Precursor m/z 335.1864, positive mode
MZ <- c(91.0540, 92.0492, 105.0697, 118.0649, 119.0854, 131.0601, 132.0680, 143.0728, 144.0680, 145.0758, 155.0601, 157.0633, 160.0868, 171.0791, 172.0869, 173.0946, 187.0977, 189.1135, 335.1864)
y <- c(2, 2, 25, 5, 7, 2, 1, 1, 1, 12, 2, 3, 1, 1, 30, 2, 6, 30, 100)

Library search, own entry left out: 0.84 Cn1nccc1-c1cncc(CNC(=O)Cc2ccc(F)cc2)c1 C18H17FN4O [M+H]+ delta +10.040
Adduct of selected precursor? [M+H]+
Predicted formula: C20H22N4O
Which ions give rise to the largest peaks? 189.1135 C10H13N4+; 187.0977 C10H11N4+; 172.0869 C10H10N3+; 145.0758 C9H9N2+; 119.0854 C9H11+; 118.0649 C8H8N+; 105.0697 C8H9+
SMILES: n1cc(CNC(=O)CCc2ccccc2C)cc(-c2ccnn2C)c1
Which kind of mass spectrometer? Orbitrap ID-X
CE: stepped or merged NCE 20/45/60
